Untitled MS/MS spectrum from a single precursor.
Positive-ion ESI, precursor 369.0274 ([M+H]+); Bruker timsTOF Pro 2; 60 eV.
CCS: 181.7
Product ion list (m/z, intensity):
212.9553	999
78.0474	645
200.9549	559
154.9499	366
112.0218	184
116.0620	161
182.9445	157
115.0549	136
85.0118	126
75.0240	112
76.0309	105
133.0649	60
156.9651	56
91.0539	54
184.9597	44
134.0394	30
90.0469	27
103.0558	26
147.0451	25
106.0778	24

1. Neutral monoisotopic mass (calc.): 368.0194
2. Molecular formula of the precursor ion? C15H18BrN2O2S+
3. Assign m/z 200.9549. C7H6BrO2+
4. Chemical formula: C15H17BrN2O2S
5. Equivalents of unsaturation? 8
6. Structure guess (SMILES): Cc1ncsc1CNCc1cc(Br)c2c(c1)OCCCO2
